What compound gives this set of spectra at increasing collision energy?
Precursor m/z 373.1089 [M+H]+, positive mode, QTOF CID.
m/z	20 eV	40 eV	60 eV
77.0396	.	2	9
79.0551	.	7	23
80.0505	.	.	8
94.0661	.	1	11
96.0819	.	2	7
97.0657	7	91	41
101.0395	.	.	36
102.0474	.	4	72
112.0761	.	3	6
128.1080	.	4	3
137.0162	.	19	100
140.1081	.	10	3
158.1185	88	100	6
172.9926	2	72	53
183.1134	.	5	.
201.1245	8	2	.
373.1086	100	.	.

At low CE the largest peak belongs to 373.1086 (C17H23Cl2N2O3+); by high CE, 137.0162 (C8H6Cl+) is largest.
Q: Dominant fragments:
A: 172.9926 C8H7Cl2+; 158.1185 C8H16NO2+; 140.1081 C8H14NO+; 137.0162 C8H6Cl+; 102.0474 C8H6+; 101.0395 C8H5+; 97.0657 C6H9O+; 94.0661 C6H8N+
Q: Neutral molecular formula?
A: C17H22Cl2N2O3
Q: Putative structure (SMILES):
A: CC(NC(=O)N1CCOC2(CCOCC2)C1)c1cc(Cl)ccc1Cl
